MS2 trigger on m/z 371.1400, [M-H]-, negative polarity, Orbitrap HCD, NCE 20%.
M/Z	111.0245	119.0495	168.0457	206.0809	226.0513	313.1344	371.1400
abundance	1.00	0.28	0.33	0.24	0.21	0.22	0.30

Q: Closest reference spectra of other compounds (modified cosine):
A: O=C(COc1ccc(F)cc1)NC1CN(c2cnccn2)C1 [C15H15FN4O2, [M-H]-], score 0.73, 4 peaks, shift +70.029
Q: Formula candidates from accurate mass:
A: C19H24F3O2P (+1.8 ppm), C17H26Cl2N4O (-2.9 ppm), C13H29N2O6PS (-3.0 ppm), C20H21FN2O4 (-3.4 ppm); 48 CHNOPSFCl formulas within 5 ppm
Q: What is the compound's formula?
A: C20H21FN2O4
Q: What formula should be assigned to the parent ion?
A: C20H20FN2O4-
Q: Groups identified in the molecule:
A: amide, benzene ring, morpholine, aryl fluoride
Q: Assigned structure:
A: c1(F)ccc(OCC(=O)NCC(=O)N2CCOC(c3ccccc3)C2)cc1
